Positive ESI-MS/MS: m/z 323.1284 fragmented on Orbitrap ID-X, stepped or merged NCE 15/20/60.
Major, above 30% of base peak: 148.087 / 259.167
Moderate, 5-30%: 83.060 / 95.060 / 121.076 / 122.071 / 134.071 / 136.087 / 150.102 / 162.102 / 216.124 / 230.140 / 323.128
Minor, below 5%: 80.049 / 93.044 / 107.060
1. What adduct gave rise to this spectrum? [M+H]+
2. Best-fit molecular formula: C13H18N6O2S
3. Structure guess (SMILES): c1cn(C)c(S(=O)(=O)N(C)C2CN(c3ccc(C)nn3)C2)n1
